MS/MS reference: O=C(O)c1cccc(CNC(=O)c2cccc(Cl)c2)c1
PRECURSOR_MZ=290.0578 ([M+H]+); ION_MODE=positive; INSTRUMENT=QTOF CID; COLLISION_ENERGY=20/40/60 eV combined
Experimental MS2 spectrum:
tall (>30%):
135.0442,138.9945,272.0478
medium (5-30%):
77.0383,79.0540,89.0382,91.0544,107.0493,110.9996
Collision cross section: 170.4
